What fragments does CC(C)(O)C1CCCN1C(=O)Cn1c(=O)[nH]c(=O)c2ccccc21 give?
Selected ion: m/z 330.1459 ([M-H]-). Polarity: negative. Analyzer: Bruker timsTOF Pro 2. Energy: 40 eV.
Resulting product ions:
128.0493 70
144.0438 9
160.0416 5
161.0360 14 C8H5N2O2-
172.0381 32
173.0344 82 C9H5N2O2-
199.0520 4
201.0279 100 C10H5N2O3-
202.0361 4 C10H6N2O3-
202.0406 11
